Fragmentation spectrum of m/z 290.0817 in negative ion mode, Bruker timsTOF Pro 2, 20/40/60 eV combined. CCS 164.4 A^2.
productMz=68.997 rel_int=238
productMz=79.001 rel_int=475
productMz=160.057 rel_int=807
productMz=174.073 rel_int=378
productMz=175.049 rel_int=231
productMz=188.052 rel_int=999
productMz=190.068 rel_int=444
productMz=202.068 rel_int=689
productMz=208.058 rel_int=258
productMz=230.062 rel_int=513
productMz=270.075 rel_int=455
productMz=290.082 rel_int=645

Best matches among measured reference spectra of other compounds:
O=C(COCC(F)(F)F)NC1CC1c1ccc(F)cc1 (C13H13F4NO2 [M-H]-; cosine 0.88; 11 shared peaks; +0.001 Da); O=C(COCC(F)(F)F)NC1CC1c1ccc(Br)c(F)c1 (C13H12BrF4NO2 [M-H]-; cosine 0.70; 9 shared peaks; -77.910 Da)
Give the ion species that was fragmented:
[M-H]-
Formula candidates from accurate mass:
C8H19F2N3O2S2 (+1.0 ppm), C8H19FNO7P (+2.3 ppm), C13H13F4NO2 (+2.5 ppm), C7H16ClF2N5O3 (-6.9 ppm), C7H19Cl2N5O3 (+8.5 ppm); 42 CHNOPSFCl formulas within 10 ppm
Identify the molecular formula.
C13H13F4NO2
Elemental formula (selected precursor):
C13H12F4NO2-
Name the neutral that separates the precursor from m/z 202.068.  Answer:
CH3F3O
Translate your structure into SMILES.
O(CC(=O)NC1CC1c1cccc(F)c1)CC(F)(F)F
